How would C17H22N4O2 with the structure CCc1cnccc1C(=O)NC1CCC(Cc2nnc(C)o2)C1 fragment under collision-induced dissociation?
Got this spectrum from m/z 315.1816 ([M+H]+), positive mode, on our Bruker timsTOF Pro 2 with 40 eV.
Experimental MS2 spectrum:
77.0392 ... 4, 78.0345 ... 6, 79.0549 ... 5, 99.0559 ... 8, 106.0656 ... 53, 108.0811 ... 2, 116.0498 ... 6, 134.0603 ... 100, 151.0869 ... 12, 165.1027 ... 7, 258.1602 ... 2
CCS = 177.9
